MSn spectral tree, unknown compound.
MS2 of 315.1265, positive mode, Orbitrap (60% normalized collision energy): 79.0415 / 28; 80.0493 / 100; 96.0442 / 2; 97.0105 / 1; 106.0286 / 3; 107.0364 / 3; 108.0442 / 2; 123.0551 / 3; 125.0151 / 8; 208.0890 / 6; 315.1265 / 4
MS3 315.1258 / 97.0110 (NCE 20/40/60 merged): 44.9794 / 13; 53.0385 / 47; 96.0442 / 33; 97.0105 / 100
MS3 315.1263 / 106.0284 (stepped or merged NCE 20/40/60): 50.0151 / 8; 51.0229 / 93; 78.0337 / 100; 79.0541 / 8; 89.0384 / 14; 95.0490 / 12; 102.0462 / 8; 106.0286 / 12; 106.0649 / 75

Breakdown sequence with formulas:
C18H20ClN2O+, minus C12H16ClN gives C6H4NO+
Adduct: [M+H]+
Formula: C18H19ClN2O
Smiles: O=C(c1ccncc1)N1CCCCC(c2ccc(Cl)cc2)C1
